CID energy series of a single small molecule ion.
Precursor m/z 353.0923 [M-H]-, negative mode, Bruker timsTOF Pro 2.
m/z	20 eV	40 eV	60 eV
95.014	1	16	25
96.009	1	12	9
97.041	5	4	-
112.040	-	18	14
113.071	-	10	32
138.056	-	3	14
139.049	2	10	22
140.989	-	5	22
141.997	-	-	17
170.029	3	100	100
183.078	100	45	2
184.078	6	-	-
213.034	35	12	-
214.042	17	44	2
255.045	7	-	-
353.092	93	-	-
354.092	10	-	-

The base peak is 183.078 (C8H11N2O3-) when the collision energy is low and 170.029 (C7H8NO2S-) when it is high.
1. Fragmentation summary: 213.034 C8H9N2O3S-, 183.078 C8H11N2O3-, 170.029 C7H8NO2S-, 141.997 C5H4NO2S-, 138.056 C7H8NO2-, 113.071 C5H9N2O-, 112.040 C5H6NO2-, 96.009 C4H2NO2-
2. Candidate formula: C14H18N4O5S
3. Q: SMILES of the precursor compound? CCN(C(=O)CSCC(=O)Nc1cc(C)on1)C1CC(=O)NC1=O
